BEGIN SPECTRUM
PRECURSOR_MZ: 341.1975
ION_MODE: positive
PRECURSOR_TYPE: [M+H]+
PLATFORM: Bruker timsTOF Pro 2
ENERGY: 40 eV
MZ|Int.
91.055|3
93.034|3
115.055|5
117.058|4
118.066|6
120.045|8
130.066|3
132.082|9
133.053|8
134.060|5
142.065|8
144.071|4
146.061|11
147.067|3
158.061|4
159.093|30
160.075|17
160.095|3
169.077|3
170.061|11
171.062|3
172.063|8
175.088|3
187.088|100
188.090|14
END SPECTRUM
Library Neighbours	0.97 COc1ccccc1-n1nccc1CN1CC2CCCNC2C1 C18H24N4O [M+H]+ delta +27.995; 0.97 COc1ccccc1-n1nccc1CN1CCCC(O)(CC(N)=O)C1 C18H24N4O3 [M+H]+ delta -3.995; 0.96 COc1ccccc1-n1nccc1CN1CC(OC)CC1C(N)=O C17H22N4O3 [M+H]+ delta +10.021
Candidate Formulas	C19H24N4O2 (+0.9 ppm), C12H24N10S (-1.1 ppm), C13H30Cl2N6 (-2.0 ppm), C18H29ClN2O2 (-4.5 ppm); 38 CHNOPSFCl formulas within 10 ppm
Formula	C19H24N4O2
Rdbe	10
Name	1-cyclopropyl-4-[({[1-(2-methoxyphenyl)-1H-pyrazol-5-yl]methyl}amino)methyl]pyrrolidin-2-one
Smiles	COc1ccccc1-n1nccc1CNCC1CC(=O)N(C2CC2)C1
